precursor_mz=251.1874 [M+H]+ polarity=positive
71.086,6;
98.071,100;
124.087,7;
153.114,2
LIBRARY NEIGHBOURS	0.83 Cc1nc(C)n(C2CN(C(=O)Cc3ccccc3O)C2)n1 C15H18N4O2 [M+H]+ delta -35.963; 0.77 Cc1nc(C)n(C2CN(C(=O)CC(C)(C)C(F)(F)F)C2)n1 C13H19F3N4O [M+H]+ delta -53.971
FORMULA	C13H22N4O
PRECURSOR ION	C13H23N4O+
FRAGMENTS	124.087 C6H10N3+; 98.071 C4H8N3+; 71.086 C5H11+
SMILES	CCC(C)CC(=O)N1CC(n2nc(C)nc2C)C1
INSTRUMENT	Bruker timsTOF Pro 2
COLLISION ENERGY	40 eV
CCS	170.1
